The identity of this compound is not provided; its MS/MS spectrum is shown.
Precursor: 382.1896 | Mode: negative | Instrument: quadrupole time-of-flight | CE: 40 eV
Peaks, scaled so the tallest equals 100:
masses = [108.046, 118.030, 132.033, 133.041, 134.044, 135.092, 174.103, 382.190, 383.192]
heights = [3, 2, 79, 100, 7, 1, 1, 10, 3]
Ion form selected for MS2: [M-H]-. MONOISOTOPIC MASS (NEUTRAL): 383.1957. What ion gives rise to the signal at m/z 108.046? C6H6NO-. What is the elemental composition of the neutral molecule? C20H25N5O3. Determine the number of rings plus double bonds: 11. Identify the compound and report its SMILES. COCCN1C(=O)CC(CNc2nc3ccccc3o2)C1c1cnn(C)c1C.
